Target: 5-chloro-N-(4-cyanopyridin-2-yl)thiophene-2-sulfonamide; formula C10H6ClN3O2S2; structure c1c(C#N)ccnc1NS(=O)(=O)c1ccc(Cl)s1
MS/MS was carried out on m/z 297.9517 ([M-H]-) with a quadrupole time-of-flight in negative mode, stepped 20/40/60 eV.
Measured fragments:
high [over 30%]: m/z 297.9520 [C10H5ClN3O2S2-]
mid [5 to 30%]: m/z 80.9812 [C4HS-],94.9840,116.0255 [C6H2N3-],166.0415,171.0024,197.0056,198.0135,233.9904,261.9754 [C10H4N3O2S2-]
low [up to 5%]: m/z 139.0294,206.9784
Collision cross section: 158.3
